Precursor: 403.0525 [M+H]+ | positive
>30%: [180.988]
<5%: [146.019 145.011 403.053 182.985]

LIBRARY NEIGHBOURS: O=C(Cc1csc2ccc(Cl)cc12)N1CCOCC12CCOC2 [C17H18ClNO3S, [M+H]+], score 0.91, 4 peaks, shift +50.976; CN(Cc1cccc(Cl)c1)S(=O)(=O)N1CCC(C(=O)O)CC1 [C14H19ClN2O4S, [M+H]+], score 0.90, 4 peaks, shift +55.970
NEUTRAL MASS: 402.0441
FORMULA: C19H15ClN2O4S
SMILES: CCOC(=O)c1c(C)oc2ncn(Cc3sc4ccccc4c3Cl)c(=O)c12
INSTRUMENT: Bruker timsTOF Pro 2
COLLISION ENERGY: 20/40/60 eV combined
CCS: 190.5
